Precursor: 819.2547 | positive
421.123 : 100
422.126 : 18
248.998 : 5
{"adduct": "[2M+Na]+", "formula": "C18H26N2O4S2", "precursor_ion": "C36H52N4NaO8S4+", "fragments": "248.998 C5H10N2NaO4S2+", "smiles": "O=S1(=O)CCN(S(=O)(=O)N2CC3(CCCCC3)C2c2ccccc2)CC1", "name": "4-({1-phenyl-2-azaspiro[3.5]nonan-2-yl}sulfonyl)-1lambda6-thiomorpholine-1,1-dione", "instrument": "Bruker timsTOF Pro 2", "collision_energy": "20/40/60 eV combined", "ccs": "280.4"}
